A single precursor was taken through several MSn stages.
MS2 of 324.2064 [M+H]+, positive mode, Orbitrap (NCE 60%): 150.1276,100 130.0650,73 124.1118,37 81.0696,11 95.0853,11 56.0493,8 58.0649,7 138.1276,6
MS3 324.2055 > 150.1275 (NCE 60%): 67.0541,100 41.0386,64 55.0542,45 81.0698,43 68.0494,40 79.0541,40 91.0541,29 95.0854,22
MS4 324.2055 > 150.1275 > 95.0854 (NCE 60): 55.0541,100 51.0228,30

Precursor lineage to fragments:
C20H26N3O+ -(C10H10N2O)-> C10H16N+ -(C3H5N)-> C7H11+
Q: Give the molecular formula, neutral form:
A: C20H25N3O
Q: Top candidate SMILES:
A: O=C(Cc1c[nH]c2ccccc12)N1CC(N2CC3CCCC3C2)C1
Q: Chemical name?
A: 2-(1H-indol-3-yl)-1-(3-{octahydrocyclopenta[c]pyrrol-2-yl}azetidin-1-yl)ethan-1-one
